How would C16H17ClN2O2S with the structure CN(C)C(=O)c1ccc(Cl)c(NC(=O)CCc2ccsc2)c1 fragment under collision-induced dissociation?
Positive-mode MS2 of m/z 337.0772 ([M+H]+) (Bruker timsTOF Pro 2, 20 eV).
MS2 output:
97.0114 ... 4 [C5H5S+], 111.0270 ... 3 [C6H7S+], 154.0059 ... 3 [C7H5ClNO+], 199.0637 ... 100 [C9H12ClN2O+], 256.0432 ... 12 [C14H10NO2S+], 292.0200 ... 62 [C14H11ClNO2S+], 301.1015 ... 4 [C16H17N2O2S+], 337.0781 ... 69 [C16H18ClN2O2S+]
